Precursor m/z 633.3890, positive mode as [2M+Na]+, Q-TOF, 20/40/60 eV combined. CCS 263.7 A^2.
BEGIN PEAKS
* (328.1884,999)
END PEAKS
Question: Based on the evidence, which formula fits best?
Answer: C18H27NO3
